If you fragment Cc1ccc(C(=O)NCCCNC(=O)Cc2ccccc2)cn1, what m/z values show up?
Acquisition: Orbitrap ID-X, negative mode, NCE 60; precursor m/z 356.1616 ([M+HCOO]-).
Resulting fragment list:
STRONG [30-100%] | 44.9977; 92.0502 [C6H6N-]; 192.1141 [C10H14N3O-]
MEDIUM [5-30%] | 41.9981 [CNO-]; 91.0549 [C7H7-]; 99.0560 [C4H7N2O-]
WEAK [0-5%] | 117.0346 [C8H5O-]
